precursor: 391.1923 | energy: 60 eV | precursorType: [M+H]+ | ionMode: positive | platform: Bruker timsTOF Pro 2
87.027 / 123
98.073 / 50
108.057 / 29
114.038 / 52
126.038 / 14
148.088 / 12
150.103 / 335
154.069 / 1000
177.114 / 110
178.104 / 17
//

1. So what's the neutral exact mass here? 390.1838
2. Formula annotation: C18H26N6O2S
3. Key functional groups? lactam; urea; pyrazole; thiazole
4. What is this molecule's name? 3-[2-(4,5-dimethyl-1,3-thiazol-2-yl)propan-2-yl]-1-[1-(1-methyl-1H-pyrazol-3-yl)-2-oxopiperidin-3-yl]urea
5. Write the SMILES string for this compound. n1c(C(C)(C)NC(=O)NC2CCCN(c3ccn(C)n3)C2=O)sc(C)c1C
